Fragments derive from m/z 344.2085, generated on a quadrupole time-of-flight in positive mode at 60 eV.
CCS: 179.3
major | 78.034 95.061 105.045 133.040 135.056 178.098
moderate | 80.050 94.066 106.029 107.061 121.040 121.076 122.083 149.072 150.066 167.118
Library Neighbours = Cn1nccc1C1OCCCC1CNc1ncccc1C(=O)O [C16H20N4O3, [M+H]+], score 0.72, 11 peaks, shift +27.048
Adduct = [M+H]+
Formula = C18H25N5O2
Smiles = CCNC(=O)c1ccc(NCC2CCCOC2c2ccnn2C)nc1
